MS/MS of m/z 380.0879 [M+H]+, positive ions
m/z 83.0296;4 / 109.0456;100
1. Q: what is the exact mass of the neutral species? 379.0802
2. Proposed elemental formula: C17H15F2N3O3S
3. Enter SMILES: c1(Cn2nccc2NS(=O)(=O)c2ccc(F)c(OC)c2)ccc(F)cc1
4. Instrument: Bruker timsTOF Pro 2
5. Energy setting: 40 eV
6. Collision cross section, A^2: 185.3
